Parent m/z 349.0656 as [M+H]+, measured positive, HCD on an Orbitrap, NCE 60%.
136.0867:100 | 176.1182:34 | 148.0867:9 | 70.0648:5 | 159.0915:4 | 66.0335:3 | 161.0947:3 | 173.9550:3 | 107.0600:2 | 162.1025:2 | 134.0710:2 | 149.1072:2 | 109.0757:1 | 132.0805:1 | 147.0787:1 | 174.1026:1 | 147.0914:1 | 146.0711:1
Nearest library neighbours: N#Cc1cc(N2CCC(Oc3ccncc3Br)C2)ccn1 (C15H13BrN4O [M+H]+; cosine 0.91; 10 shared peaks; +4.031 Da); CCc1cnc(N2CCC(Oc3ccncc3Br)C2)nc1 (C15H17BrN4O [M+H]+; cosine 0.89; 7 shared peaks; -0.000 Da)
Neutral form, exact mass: 348.0586
Which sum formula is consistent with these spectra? C15H17BrN4O
Annotate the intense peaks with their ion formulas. 176.1182 C10H14N3+; 161.0947 C9H11N3+; 159.0915 C10H11N2+; 148.0867 C8H10N3+; 136.0867 C7H10N3+; 70.0648 C4H8N+; 66.0335 C4H4N+
Structure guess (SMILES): Cc1ncnc(N2CCC(Oc3ccncc3Br)C2)c1C
